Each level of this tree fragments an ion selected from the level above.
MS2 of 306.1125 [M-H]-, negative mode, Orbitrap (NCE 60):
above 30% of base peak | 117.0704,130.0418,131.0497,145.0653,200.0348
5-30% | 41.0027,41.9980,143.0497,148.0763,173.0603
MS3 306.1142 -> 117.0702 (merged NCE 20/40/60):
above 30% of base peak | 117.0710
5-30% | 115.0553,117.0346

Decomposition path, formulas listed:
C19H16NO3- -(C10H7NO3)-> C9H9-
{"formula": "C19H17NO3", "smiles": "CC(=O)C1=C(O)C(=O)N(Cc2ccccc2)C1c1ccccc1"}
